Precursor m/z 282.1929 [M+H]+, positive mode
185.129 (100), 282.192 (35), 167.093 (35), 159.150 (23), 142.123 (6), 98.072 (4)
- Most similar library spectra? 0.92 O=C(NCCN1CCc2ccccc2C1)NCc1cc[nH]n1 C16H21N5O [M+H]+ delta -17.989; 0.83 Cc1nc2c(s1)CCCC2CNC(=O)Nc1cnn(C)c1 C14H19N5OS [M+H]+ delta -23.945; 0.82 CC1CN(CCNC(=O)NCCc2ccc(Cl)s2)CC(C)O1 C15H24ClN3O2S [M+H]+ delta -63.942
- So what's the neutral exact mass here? 281.1852
- Formula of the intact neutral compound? C13H23N5O2
- Note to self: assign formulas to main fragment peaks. 185.129 C9H17N2O2+, 167.093 C7H11N4O+, 159.150 C8H19N2O+
- Predicted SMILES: CC1CN(CCNC(=O)NCc2cc[nH]n2)CC(C)O1
- Which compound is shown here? 1-[2-(2,6-dimethylmorpholin-4-yl)ethyl]-3-[(1H-pyrazol-3-yl)methyl]urea
- Which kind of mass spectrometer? Bruker timsTOF Pro 2
- Which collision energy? 20 eV
- Collision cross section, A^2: 167.3
